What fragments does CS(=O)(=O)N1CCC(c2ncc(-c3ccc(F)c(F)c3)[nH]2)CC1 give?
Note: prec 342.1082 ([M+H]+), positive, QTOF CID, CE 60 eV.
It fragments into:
High (30-100%)	207.0737, 154.0470, 127.0359
Mid (5-30%)	194.0656, 219.0735, 181.0574
Low (0-5%)	221.0883, 134.0403, 193.0580, 153.0391, 82.0654, 218.0658, 233.0886
CCS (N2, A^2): 174.7
